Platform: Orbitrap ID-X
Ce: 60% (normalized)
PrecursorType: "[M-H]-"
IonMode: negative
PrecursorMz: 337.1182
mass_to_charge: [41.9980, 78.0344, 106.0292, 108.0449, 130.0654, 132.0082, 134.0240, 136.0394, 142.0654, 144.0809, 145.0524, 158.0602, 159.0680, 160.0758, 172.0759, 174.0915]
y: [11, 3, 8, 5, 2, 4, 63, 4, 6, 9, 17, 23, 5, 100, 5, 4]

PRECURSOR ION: C19H17N2O4-
FRAGMENTS: 160.0758 C10H10NO-; 158.0602 C10H8NO-; 145.0524 C9H7NO-; 134.0240 C7H4NO2-; 41.9980 CNO-
DIAGNOSTIC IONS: 41.9980 = cyanate
FORMULA: C19H18N2O4
RDBE: 12
GROUPS: amide, lactam, benzene ring
NAME: N-(2H-1,3-BENZODIOXOL-5-YL)-2-(3,3-DIMETHYL-2-OXO-2,3-DIHYDRO-1H-INDOL-1-YL)ACETAMIDE
SMILES: CC1(C)C(=O)N(CC(=O)Nc2ccc3c(c2)OCO3)c2ccccc21
